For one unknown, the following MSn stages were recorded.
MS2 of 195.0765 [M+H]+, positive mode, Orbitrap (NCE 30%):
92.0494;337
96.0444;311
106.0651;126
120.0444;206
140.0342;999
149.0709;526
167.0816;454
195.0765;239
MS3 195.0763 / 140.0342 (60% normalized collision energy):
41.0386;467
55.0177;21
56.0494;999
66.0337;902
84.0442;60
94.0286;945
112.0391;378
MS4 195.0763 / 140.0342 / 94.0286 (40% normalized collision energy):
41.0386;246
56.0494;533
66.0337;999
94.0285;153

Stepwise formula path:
C9H11N2O3+, minus C3H5N gives C6H6NO3+, minus CH2O2 gives C5H4NO+
{"formula": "C9H10N2O3", "name": "6-(dimethylcarbamoyl)pyridine-2-carboxylic acid", "smiles": "CN(C)C(=O)c1cccc(C(=O)O)n1"}
